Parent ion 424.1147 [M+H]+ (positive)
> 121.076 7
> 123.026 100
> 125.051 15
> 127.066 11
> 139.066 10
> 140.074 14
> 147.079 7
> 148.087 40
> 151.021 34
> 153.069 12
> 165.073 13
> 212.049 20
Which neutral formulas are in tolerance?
C20H15F2N7S (-0.8 ppm), C19H25ClF3NS2 (+1.2 ppm), C14H27Cl2NO9 (+2.7 ppm), C19H22FN3O3S2 (-2.9 ppm), C13H20F2N7O3PS (+4.8 ppm); 109 CHNOPSFCl formulas within 5 ppm
Formula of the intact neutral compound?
C19H22FN3O3S2
Major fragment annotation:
151.021 C8H7OS+; 148.087 C8H10N3+; 123.026 C7H7S+
Write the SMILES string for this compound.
N(C(=O)Cc1ccc(SC(C)C)cc1)c1cc2c(cc1F)N(C)S(=O)(=O)N2C
Which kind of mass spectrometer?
Orbitrap ID-X
Which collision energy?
NCE 60%
